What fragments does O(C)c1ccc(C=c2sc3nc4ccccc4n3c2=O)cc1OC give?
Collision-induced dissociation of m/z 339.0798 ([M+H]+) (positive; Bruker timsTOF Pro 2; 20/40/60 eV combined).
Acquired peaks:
Big peaks (> 30 %): 339.0805 [C18H15N2O3S+] 295.0546 [C16H11N2O2S+]. Mid-size peaks (5–30 %): 150.0244 267.0597 [C15H11N2OS+] 323.0504 [C17H11N2O3S+] 149.0174 147.0446 175.0392.
